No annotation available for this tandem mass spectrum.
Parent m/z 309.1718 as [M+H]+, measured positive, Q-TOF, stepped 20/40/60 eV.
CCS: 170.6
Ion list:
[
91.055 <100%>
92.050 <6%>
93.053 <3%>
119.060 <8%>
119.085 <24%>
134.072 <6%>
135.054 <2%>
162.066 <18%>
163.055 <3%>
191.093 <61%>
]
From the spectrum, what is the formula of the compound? C18H20N4O. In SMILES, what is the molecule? CCC(NCc1nc(-c2cc(C)ccn2)no1)c1ccccc1.
